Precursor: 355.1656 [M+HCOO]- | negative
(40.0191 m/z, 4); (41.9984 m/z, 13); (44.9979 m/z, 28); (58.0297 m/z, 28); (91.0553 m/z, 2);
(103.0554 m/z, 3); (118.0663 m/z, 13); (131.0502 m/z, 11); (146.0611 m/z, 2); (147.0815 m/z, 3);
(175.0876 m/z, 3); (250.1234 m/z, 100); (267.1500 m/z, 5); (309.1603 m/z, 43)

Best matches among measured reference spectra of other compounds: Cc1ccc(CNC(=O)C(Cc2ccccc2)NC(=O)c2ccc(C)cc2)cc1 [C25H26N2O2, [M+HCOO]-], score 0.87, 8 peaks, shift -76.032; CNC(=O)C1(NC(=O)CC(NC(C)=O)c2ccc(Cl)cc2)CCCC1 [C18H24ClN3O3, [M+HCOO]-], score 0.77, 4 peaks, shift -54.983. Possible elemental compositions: C9H20F2N8O2 (-1.1 ppm), C14H22F4N2O (+1.8 ppm), C19H22N2O2 (-2.4 ppm); 12 CHNOPSFCl formulas within 5 ppm. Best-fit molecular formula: C19H22N2O2. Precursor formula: C20H23N2O4-. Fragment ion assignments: 309.1603 C19H21N2O2-; 250.1234 C17H16NO-; 58.0297 C2H4NO-. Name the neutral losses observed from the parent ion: CH2O2 (formic acid from the adduct) to 309.1603. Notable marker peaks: 41.9984 = cyanate. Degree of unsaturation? 10. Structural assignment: CC(=O)NC(Cc1ccccc1)C(=O)NC(C)c1ccccc1. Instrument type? Orbitrap ID-X, MSn scans merged into one pseudo-MS2. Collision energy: NCE 15/20/40/60 merged.
